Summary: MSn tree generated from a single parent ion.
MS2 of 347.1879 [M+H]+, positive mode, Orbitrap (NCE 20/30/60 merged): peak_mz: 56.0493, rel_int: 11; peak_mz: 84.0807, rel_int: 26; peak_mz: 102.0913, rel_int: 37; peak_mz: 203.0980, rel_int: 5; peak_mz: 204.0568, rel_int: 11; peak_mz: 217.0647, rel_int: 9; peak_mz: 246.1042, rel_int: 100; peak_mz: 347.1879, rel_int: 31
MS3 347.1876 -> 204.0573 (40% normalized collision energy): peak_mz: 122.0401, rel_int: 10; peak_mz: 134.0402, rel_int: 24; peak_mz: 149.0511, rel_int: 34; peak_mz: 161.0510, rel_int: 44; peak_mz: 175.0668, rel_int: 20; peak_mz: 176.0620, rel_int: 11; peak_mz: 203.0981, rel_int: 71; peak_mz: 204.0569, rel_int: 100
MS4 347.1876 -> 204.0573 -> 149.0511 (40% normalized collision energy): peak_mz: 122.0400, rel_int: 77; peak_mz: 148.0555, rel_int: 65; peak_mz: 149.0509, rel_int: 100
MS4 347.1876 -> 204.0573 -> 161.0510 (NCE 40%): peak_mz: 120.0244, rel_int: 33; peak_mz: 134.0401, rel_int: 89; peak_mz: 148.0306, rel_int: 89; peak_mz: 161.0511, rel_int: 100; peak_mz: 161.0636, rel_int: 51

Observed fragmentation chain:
C18H24FN4O2+ -(C8H17NO)-> C10H7FN3O+ -(C2HNO)-> C8H6FN2+
C18H24FN4O2+ -(C8H17NO)-> C10H7FN3O+ -(CHNO)-> C9H6FN2+
- Suggest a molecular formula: C18H23FN4O2
- Propose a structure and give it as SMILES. CCCc1c(NC(=O)N2CCC(O)CC2)cnn1-c1cccc(F)c1
